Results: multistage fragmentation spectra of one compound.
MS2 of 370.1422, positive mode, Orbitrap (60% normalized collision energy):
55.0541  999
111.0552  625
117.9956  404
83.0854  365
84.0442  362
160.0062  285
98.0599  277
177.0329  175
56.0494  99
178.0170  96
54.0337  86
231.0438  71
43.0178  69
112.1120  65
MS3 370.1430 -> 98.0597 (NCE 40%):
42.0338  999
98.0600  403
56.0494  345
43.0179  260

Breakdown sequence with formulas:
C16H24N3O5S+ -(C11H16N2O4S)-> C5H8NO+
Anyone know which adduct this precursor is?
[M+H]+
What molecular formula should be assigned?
C16H23N3O5S
Annotated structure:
Cc1noc(C)c1S(=O)(=O)NC(=O)C1CC(=O)N(C2CCCCC2)C1
